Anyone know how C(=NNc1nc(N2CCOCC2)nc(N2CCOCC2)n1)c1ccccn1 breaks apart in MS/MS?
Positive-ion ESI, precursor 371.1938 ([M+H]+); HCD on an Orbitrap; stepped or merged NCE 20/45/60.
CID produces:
371.1936, 100 | 267.1561, 17 | 235.1300, 4 | 223.1302, 14 | 221.1145, 8 |
209.1142, 4 | 191.1036, 3 | 179.1037, 3 | 138.0660, 5 | 111.0662, 4 |
105.0445, 54 | 96.0440, 3
